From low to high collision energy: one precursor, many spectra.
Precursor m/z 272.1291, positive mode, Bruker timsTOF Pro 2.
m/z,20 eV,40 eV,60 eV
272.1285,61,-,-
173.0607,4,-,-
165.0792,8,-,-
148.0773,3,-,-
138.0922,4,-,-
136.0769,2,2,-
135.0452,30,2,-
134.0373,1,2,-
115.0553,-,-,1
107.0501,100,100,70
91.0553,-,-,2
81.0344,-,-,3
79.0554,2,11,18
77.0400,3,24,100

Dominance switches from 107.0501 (C7H7O+) to 77.0400 (C6H5+) across the collision energy range.
adduct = [M+H]+
formula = C16H17NO3
smiles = CN(Cc1cccc(O)c1)C(=O)C1CC1c1ccco1
